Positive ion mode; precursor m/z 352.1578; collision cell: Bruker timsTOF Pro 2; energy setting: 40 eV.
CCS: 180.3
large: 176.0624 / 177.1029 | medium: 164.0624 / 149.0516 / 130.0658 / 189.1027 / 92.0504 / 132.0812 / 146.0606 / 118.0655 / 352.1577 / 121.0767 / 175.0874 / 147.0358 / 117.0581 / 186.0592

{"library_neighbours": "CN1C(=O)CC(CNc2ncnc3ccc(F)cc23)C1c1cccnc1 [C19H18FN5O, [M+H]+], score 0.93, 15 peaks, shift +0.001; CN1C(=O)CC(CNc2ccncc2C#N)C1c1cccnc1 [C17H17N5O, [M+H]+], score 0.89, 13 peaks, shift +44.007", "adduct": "[M+H]+", "candidate_formulas": "C21H22ClN3 (+0.8 ppm), C19H18FN5O (+2.8 ppm), C19H26FNS2 (+4.1 ppm), C15H24ClF2N3O2 (-5.7 ppm); 53 CHNOPSFCl formulas within 10 ppm", "formula": "C19H18FN5O", "smiles": "CN1C(=O)CC(CNc2ncnc3cccc(F)c23)C1c1cccnc1"}
